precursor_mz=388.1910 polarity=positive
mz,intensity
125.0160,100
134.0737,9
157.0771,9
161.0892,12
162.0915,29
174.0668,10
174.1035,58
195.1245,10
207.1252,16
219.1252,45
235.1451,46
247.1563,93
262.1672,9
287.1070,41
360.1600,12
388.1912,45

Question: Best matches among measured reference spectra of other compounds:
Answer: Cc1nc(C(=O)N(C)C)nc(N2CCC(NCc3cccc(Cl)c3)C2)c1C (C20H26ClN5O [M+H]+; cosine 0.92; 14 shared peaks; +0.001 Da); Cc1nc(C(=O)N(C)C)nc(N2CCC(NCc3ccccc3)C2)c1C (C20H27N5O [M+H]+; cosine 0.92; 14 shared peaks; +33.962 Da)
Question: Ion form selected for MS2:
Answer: [M+H]+
Question: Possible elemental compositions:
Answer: C19H31Cl2N3O (-1.8 ppm), C22H26FNO4 (-2.2 ppm), C20H26ClN5O (+2.9 ppm), C18H30NO6P (+6.8 ppm); 76 CHNOPSFCl formulas within 10 ppm
Question: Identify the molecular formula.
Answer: C20H26ClN5O
Question: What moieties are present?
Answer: amide, secondary amine, benzene ring, pyrrolidine, pyrimidine, aryl chloride
Question: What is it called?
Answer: 4-[(3R)-3-{[(2-chlorophenyl)methyl]amino}pyrrolidin-1-yl]-N,N,5,6-tetramethylpyrimidine-2-carboxamide
Question: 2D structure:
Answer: Cc1nc(C(=O)N(C)C)nc(N2CCC(NCc3ccccc3Cl)C2)c1C
Question: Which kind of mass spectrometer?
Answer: Bruker timsTOF Pro 2
Question: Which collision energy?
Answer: 40 eV
Question: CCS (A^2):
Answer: 191.0
